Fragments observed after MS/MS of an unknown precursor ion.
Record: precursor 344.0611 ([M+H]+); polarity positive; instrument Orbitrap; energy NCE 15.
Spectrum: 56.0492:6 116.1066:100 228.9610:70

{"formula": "C13H18BrN3O3", "smiles": "CC(C)OC1CN(C(=O)Nc2cn(C)cc(Br)c2=O)C1", "name": "N-(5-bromo-1-methyl-4-oxo-1,4-dihydropyridin-3-yl)-3-(propan-2-yloxy)azetidine-1-carboxamide"}
